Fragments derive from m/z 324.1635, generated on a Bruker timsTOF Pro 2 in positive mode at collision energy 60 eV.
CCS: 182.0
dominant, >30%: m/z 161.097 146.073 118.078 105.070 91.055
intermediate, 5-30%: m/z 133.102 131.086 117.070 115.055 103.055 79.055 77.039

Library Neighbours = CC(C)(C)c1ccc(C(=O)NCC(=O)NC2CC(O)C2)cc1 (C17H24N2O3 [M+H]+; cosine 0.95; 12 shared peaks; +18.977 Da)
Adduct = [M+H]+
Neutral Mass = 323.1555
Formula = C17H25NO3S
Fragments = 161.097 C11H13O+, 146.073 C10H10O+, 118.078 C9H10+
Smiles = CC(C)(C)c1ccc(C(=O)NCC2(CS(C)(=O)=O)CC2)cc1
Name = 4-tert-butyl-N-{[1-(methanesulfonylmethyl)cyclopropyl]methyl}benzamide
